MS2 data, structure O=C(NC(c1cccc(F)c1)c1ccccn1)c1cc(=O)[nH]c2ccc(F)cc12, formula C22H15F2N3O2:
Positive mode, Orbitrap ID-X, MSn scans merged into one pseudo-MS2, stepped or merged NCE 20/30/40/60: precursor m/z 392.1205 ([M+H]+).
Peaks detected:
m/z: 137.0386 Int.: 3 | m/z: 157.0448 Int.: 10 | m/z: 158.0401 Int.: 5 | m/z: 164.0495 Int.: 11 <C12H6N+> | m/z: 166.0653 Int.: 3 <C12H8N+> | m/z: 184.0559 Int.: 8 <C12H7FN+> | m/z: 185.0637 Int.: 71 <C12H8FN+> | m/z: 186.0715 Int.: 100 <C12H9FN+>
